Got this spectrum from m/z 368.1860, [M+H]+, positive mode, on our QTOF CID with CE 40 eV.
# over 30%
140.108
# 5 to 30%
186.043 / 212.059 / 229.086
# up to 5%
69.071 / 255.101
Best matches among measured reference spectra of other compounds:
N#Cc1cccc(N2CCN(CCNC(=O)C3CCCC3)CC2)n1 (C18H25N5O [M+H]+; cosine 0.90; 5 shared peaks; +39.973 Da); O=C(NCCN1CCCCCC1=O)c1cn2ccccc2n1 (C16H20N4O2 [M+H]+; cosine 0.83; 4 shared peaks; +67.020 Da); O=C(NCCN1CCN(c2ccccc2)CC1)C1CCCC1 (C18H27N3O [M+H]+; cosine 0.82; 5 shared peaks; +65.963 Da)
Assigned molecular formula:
C17H26ClN5O2
Ion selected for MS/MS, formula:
C17H27ClN5O2+
What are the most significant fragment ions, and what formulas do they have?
255.101 C11H16ClN4O+; 229.086 C9H14ClN4O+; 212.059 C9H11ClN3O+; 186.043 C7H9ClN3O+; 140.108 C8H14NO+
What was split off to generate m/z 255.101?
C6H11NO
Which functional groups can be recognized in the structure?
amide, methoxy, tertiary amine, piperazine, pyrimidine, aryl chloride
Structure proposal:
COc1ncc(Cl)c(N2CCN(CCNC(=O)C3CCCC3)CC2)n1
